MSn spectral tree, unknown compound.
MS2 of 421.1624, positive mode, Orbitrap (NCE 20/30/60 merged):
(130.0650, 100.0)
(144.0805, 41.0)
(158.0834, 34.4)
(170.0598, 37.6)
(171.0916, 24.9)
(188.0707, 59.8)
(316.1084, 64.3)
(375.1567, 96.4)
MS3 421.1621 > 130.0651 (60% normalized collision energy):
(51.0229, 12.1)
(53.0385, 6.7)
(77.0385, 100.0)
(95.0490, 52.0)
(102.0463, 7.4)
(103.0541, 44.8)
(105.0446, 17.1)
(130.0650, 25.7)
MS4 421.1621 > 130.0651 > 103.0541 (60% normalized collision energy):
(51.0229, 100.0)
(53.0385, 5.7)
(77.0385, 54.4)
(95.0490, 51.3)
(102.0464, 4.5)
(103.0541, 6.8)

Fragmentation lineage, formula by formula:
C21H21N6O4+ -(C12H13N5O4)-> C9H8N+ -(CHN)-> C8H7+
Adduct: [M+H]+
Formula: C21H20N6O4
Smiles: Cn1nnc(-c2ccc(OCC(=O)NC(Cc3c[nH]c4ccccc34)C(=O)O)cc2)n1
